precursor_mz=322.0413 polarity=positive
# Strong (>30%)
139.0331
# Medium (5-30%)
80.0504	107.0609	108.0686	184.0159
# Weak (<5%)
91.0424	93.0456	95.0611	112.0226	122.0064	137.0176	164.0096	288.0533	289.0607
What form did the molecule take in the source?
[M+H]+
What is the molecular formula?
C10H10F3N5S2
Precursor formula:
C10H11F3N5S2+
Fragment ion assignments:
184.0159 C4H5F3N3S+; 139.0331 C6H7N2S+; 107.0609 C6H7N2+; 95.0611 C5H7N2+; 80.0504 C5H6N+
Deduced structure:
Nc1cccc(CSc2nnc(NCC(F)(F)F)s2)n1
Which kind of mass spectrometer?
Bruker timsTOF Pro 2
Which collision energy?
40 eV
CCS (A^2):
166.6
